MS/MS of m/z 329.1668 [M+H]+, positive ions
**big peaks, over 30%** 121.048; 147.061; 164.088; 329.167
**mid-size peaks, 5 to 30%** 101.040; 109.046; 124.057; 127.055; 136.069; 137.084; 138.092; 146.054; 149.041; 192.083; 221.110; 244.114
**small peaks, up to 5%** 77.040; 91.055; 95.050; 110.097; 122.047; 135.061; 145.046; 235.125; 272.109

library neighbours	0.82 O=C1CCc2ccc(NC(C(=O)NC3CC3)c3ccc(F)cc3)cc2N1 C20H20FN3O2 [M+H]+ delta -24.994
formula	C19H21FN2O2
diagnostic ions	109.046 = fluorobenzyl
smiles	C1CCc2occc2CN1C(C(=O)NC1CC1)c1ccc(F)cc1
instrument	Bruker timsTOF Pro 2
collision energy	20/40/60 eV combined
ccs	176.6
